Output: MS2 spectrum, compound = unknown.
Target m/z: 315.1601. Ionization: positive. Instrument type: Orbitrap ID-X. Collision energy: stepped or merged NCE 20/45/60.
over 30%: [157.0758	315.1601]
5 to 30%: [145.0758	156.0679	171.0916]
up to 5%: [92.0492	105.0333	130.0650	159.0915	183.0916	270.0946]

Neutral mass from [M+H]+: 315.1601 - 1.0073 = 314.1528 Da.
Even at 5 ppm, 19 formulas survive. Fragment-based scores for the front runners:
C10H16F2N10 +0.2 ppm, 95%
C20H18N4 -1.0 ppm, 95%
C12H22N6O2S +1.0 ppm, 21%
C17H19FN4O -4.7 ppm, 98%
Parsimony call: C20H18N4 (-1.0 ppm, RDBE 14) beats C17H19FN4O, which covers the fragments equally but needs more heteroatom kinds.
Fragment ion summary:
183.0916 C12H11N2+, loss of C8H8N2
171.0916 C11H11N2+, loss of C9H8N2
157.0758 C10H9N2+, loss of C10H10N2
156.0679 C10H8N2+, loss of C10H11N2
145.0758 C9H9N2+, loss of C11H10N2
130.0650 C9H8N+, loss of C11H11N3
Portions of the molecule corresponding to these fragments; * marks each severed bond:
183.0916 *C1CN(c2ccnc3ccccc23)C1
145.0758 *C(*)n1c(C)nc2ccccc21
130.0650 *c1ccnc2ccccc12
Final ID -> Cc1nc2ccccc2n1C1CN(c2ccnc3ccccc23)C1 | C20H18N4
